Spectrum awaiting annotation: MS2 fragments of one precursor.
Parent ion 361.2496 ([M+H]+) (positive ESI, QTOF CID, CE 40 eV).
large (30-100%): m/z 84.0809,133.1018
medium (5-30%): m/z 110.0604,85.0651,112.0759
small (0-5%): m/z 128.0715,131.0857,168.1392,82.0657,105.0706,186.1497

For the [M+H]+ case the neutral comes to 361.2496 - 1.0073 = 360.2423 Da.
There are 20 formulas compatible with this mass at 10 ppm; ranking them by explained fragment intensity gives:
C21H32N2O3 +2.9 ppm, 100%
C15H33N6O2P +5.7 ppm, 98%
C14H29FN8O2 +7.1 ppm, 98%
C14H32N8OS +1.0 ppm, 96%
C16H30F2N6O -7.2 ppm, 96%
Coverage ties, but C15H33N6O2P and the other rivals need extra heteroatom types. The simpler C21H32N2O3 is right (+2.9 ppm; RDBE 7).
Which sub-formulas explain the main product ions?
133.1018 C10H13+, loss of C11H20N2O3
112.0759 C6H10NO+, loss of C15H23NO2
110.0604 C6H8NO+, loss of C15H25NO2
85.0651 C5H9O+, loss of C16H24N2O2
84.0809 C5H10N+, loss of C16H23NO3; tetrahydropyridinium (piperidine type)
Give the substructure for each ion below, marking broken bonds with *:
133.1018 *CCc1c(C)cccc1C
110.0604 *C(=O)N1CCC(*)CC1
85.0651 *CC1CCCO1
84.0809 *C1CCN(*)CC1
On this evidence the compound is N-[2-(2,6-dimethylphenyl)ethyl]-4-[(oxolan-2-yl)methoxy]piperidine-1-carboxamide (C21H32N2O3), SMILES c1(C)cccc(C)c1CCNC(=O)N1CCC(OCC2CCCO2)CC1.
